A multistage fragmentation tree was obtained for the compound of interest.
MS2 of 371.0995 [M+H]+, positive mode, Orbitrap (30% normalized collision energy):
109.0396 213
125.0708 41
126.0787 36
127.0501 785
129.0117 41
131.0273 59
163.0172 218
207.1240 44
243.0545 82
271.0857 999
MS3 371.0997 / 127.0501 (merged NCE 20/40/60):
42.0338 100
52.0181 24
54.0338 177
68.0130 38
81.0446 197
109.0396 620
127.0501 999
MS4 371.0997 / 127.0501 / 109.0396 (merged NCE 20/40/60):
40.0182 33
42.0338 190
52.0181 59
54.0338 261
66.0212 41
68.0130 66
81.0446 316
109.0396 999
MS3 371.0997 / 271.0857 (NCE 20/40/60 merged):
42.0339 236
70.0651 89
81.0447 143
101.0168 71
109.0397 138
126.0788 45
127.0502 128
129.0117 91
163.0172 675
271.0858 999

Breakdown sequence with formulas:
C12H18F3N4O4S+, minus C2H3F3O gives C10H15N4O3S+
1. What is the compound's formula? C12H17F3N4O4S
2. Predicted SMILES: Cn1cnc(S(=O)(=O)N2CCCN(C(=O)OCC(F)(F)F)CC2)c1
